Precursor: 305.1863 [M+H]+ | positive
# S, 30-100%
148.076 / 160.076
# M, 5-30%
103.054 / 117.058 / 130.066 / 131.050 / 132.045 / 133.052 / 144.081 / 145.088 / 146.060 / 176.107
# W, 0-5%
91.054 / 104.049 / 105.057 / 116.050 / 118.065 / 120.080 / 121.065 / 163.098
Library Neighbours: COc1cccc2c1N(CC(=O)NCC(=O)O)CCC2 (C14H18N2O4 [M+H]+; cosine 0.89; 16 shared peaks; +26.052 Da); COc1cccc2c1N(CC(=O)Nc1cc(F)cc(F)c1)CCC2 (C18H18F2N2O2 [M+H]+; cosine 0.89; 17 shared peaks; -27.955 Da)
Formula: C17H24N2O3
Fragments: 176.107 C11H14NO+, 160.076 C10H10NO+, 148.076 C9H10NO+, 146.060 C9H8NO+, 133.052 C8H7NO+, 132.045 C8H6NO+, 131.050 C9H7O+, 103.054 C8H7+
Smiles: COc1cccc2c1N(CC(=O)N1CCOC(C)C1)CCC2
Instrument: Bruker timsTOF Pro 2
Collision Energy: 60 eV
Ccs: 172.5
